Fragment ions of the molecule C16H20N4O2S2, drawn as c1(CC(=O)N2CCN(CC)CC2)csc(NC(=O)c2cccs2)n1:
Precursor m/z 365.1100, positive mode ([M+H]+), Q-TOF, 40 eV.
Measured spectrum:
72.0809 [6] 110.9902 [100] 112.9862 [4] 113.1078 [5] 115.1234 [54] 222.9998 [13] 232.9835 [6] 250.9951 [23]
Collision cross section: 180.2
